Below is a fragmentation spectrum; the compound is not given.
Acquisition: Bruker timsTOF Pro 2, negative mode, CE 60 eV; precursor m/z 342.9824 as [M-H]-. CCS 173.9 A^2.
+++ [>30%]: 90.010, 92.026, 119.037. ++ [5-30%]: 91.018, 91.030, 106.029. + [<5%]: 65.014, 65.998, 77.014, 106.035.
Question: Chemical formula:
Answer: C12H10Cl2N4O2S
Question: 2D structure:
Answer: Cn1cc(C#N)c(NS(=O)(=O)Cc2ccc(Cl)cc2Cl)n1
